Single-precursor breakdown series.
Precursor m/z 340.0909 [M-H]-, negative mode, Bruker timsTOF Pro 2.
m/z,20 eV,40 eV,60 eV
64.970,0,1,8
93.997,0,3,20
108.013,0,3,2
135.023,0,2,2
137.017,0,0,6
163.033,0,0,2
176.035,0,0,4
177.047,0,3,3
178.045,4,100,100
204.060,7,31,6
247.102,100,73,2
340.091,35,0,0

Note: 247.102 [C12H15N4S-] is the top peak at low CE, replaced by 178.045 [C8H8N3S-] once the energy is high.
Q: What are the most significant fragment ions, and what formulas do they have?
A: 247.102 C12H15N4S-, 204.060 C10H10N3S-, 178.045 C8H8N3S-, 93.997 CH4NO2S-
Q: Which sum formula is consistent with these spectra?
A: C13H19N5O2S2
Q: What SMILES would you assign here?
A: CNS(=O)(=O)N1CCN(c2nc(C)nc3scc(C)c23)CC1
